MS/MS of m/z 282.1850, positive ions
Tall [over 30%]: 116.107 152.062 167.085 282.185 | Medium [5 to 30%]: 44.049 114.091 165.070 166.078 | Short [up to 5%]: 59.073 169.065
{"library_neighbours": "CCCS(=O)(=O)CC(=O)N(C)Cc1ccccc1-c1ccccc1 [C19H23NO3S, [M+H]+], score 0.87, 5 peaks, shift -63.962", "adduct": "[M+H]+", "formula": "C19H23NO", "groups": "tertiary amine, benzene ring, piperidine", "smiles": "CN1CCC(OC(c2ccccc2)c2ccccc2)CC1", "name": "diphenylpyraline", "instrument": "Orbitrap ID-X", "collision_energy": "NCE 20/45/60 merged"}
